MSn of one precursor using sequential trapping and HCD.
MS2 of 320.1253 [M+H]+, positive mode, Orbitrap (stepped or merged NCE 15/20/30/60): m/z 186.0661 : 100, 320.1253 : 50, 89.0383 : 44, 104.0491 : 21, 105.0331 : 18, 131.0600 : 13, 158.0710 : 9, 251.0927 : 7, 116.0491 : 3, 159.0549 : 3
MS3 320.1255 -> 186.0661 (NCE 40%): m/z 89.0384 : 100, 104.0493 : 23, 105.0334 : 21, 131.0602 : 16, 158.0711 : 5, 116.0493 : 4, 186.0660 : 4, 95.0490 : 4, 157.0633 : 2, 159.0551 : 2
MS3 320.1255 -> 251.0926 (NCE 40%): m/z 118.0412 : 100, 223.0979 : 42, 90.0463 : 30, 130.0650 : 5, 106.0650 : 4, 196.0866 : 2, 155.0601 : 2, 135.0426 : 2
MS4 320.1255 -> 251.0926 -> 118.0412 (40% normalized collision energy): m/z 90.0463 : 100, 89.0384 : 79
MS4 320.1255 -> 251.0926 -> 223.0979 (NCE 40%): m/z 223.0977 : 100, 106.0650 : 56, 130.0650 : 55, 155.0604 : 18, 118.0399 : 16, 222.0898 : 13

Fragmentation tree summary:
C16H14N7O+ -(C6H6N4)-> C10H8N3O+
C16H14N7O+ -(C2H3N3)-> C14H11N4O+ -(C6H5N4)-> C8H6O+
C16H14N7O+ -(C2H3N3)-> C14H11N4O+ -(CO)-> C13H11N4+
{"formula": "C16H13N7O", "smiles": "O=C(Nc1ccnc2ccnn12)c1ccc(Cn2cncn2)cc1"}
